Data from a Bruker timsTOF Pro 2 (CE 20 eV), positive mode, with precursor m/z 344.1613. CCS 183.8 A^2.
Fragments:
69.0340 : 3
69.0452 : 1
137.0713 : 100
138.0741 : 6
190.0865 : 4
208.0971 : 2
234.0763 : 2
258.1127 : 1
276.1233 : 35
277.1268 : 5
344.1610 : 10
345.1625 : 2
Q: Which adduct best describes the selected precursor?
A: [M+H]+
Q: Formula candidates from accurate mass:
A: C13H24F3N3O2S (-0.3 ppm), C18H21N3O4 (+2.4 ppm), C13H19F2N7O2 (-8.2 ppm), C15H22F5NO2 (-8.9 ppm); 50 CHNOPSFCl formulas within 10 ppm
Q: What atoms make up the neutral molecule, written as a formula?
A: C18H21N3O4
Q: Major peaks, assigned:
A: 276.1233 C15H18NO4+; 190.0865 C11H12NO2+; 137.0713 C7H9N2O+; 69.0340 C4H5O+
Q: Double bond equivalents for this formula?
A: 10
Q: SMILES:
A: COc1ccc(C(=O)O)c2c1CN(C(=O)CC(C)n1cccn1)CC2
